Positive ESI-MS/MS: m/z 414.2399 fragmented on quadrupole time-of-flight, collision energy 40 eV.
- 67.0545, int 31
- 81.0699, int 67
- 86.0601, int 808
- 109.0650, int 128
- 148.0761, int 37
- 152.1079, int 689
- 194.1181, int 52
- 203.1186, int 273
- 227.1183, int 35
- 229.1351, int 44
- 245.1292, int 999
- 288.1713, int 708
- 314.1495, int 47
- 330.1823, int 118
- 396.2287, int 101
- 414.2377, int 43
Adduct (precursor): [M+H]+
Neutral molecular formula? C23H31N3O4
Top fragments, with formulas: 396.2287 C23H30N3O3+; 330.1823 C18H24N3O3+; 288.1713 C16H22N3O2+; 245.1292 C14H17N2O2+; 203.1186 C12H15N2O+; 152.1079 C9H14NO+; 109.0650 C7H9O+; 86.0601 C4H8NO+
Precursor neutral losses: H2O (water) to 396.2287
Please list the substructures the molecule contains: amide; alcohol; methoxy; benzene ring; morpholine; pyrazole
Name: 2-(1-hydroxycyclopentyl)-1-{3-[1-(3-methoxyphenyl)-3,5-dimethyl-1H-pyrazol-4-yl]morpholin-4-yl}ethan-1-one
Which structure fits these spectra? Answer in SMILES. COc1cccc(-n2nc(C)c(C3COCCN3C(=O)CC3(O)CCCC3)c2C)c1
